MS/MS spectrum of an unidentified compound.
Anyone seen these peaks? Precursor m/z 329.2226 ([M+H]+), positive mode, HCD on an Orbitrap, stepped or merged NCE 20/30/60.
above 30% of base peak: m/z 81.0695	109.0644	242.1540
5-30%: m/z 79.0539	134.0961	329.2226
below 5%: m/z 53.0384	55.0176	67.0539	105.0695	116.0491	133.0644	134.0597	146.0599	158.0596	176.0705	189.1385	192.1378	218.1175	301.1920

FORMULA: C20H28N2O2
SMILES: Cc1cccc(C(CNC(=O)C2C3CCCC32)N2CCOCC2)c1
